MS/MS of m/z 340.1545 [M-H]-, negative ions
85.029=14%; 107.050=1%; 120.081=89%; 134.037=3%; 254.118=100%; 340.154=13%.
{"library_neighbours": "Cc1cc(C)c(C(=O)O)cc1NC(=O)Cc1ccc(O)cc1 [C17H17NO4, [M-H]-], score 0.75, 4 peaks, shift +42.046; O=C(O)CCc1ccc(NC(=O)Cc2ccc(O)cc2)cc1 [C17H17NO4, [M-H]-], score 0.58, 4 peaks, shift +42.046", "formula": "C20H23NO4", "class": "Benzenoids > Benzene and substituted derivatives > Phenoxyacetic acid derivatives", "groups": "carboxylic acid, amide, benzene ring", "smiles": "Cc1cc(C)cc(NC(=O)Cc2ccc(OC(C)(C)C(=O)O)cc2)c1", "name": "Efaproxiral", "instrument": "Orbitrap ID-X", "collision_energy": "NCE 15/20/60 merged"}
